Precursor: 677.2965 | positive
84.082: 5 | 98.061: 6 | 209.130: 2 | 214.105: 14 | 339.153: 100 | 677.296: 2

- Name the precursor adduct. [2M+H]+
- Elemental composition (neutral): C17H20F2N2O3
- What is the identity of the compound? (2R)-N-[(1RS,2SR)-2-(3,5-difluorophenoxy)cyclopentyl]-6-oxopiperidine-2-carboxamide
- Best-matching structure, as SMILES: O=C1CCCC(C(=O)NC2CCCC2Oc2cc(F)cc(F)c2)N1
- Instrument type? Bruker timsTOF Pro 2
- Which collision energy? stepped 20/40/60 eV
- Collision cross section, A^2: 247.7
